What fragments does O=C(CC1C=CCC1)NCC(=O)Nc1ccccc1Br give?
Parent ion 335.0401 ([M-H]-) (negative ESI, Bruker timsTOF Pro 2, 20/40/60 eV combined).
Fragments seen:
#Product m/z;RelativeIntensity;assignment
335.0406;0.445;C15H16BrN2O2-
226.9825;0.345;C8H8BrN2O-
169.9611;0.428;C6H5BrN-
164.0712;0.194;C9H10NO2-
97.0172;0.064;C4H3NO2-
78.9197;1.000;Br-
CCS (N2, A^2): 171.7
